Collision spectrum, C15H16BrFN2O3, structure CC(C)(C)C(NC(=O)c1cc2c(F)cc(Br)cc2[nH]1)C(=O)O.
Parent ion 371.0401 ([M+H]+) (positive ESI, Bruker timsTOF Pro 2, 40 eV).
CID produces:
mz,intensity,formula
239.947,100,C9H4BrFNO+
211.952,19,C8H4BrFN+
184.941,7,
86.097,83,C5H12N+
69.070,4,C5H9+
